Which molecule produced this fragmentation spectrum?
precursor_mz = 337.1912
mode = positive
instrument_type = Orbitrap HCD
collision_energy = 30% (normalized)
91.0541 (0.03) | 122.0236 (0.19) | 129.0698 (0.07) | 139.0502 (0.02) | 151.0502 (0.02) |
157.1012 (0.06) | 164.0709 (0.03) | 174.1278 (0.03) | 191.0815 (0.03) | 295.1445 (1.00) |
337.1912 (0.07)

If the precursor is [M+H]+, then M = 337.1912 - 1.0073 = 336.1839 Da.
We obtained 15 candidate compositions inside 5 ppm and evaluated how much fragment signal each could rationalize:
C21H24N2O2 +0.4 ppm, 100%
C14H24N8S -1.6 ppm, 81%
C11H22F2N8O2 +1.6 ppm, 77%
C8H23F3N8O3 -1.8 ppm, 78%
Assigning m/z 122.0236 as C6H4NO2+ works for C21H24N2O2; the same peak has no subformula in C14H24N8S.
best_formula=C21H24N2O2 ppm_error=+0.4 rdbe=11
Diagnostic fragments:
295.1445 C18H19N2O2+, loss of propene (C3H6)
174.1278 C12H16N+, loss of C9H9NO2
157.1012 C12H13+, loss of C9H12N2O2
129.0698 C10H9+, loss of C11H16N2O2
122.0236 C6H4NO2+, loss of C15H21N
91.0541 C7H7+, loss of C14H18N2O2; benzyl/tropylium
Substructures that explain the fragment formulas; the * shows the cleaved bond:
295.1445 *Oc1ccc(C(=O)N2CC3(CC(c4ccccc4)C3)C2)cn1
174.1278 *N1CC2(CC(c3ccccc3)C2)C1
157.1012 *CC1(C*)CC(c2ccccc2)C1
129.0698 *C1(*)CC(c2ccccc2)C1
Output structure CC(C)Oc1ccc(C(=O)N2CC3(CC(c4ccccc4)C3)C2)cn1, formula C21H24N2O2.
